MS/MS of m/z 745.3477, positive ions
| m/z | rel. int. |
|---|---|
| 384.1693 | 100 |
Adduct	[2M+Na]+
Neutral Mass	361.1790
Formula	C22H23N3O2
Fragments	384.1693 C22H23N3NaO2+
Instrument	Bruker timsTOF Pro 2
Collision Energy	stepped 20/40/60 eV
Ccs	274.4
